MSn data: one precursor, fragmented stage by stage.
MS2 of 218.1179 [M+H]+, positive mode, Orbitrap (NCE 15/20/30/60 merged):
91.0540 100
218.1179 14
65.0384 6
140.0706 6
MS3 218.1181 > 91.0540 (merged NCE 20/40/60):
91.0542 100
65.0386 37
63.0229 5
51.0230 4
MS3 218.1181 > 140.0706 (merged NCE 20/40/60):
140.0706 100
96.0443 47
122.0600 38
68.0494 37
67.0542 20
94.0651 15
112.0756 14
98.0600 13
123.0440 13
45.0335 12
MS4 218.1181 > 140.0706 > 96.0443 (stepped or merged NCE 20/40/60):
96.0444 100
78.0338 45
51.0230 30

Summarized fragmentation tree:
C13H16NO2+ -(C6H9NO2)-> C7H7+
C13H16NO2+ -(C6H6)-> C7H10NO2+ -(C2H4O)-> C5H6NO+
1. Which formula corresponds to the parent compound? C13H15NO2
2. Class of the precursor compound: Benzenoids > Benzene and substituted derivatives
3. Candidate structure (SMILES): c1ccccc1CN1C(=O)CCC1C(C)=O
4. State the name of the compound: 5-acetyl-1-benzylpyrrolidin-2-one
